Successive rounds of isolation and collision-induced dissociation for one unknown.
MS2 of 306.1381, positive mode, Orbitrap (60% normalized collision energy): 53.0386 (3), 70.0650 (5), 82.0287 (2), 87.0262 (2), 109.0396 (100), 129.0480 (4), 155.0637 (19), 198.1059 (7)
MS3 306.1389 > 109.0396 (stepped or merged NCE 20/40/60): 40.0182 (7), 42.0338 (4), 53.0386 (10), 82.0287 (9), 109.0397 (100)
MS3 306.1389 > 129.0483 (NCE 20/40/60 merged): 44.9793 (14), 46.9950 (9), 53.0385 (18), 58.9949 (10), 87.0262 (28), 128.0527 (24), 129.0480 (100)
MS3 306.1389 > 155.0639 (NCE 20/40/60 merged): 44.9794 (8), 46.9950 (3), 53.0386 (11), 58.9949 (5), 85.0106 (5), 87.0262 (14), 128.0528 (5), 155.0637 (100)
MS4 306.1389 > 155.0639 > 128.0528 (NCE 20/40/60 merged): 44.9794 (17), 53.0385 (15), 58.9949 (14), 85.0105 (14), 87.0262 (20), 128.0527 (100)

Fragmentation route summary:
C14H20N5OS+ -(C9H15N3S)-> C5H5N2O+
C14H20N5OS+ -(C9H11N3O)-> C5H9N2S+
C14H20N5OS+ -(C7H9N3O)-> C7H11N2S+ -(CHN)-> C6H10NS+
ADDUCT	[M+H]+
FORMULA	C14H19N5OS
SMILES	Cc1nc(N2CCN(C(=O)c3cn[nH]c3C)CC2)sc1C
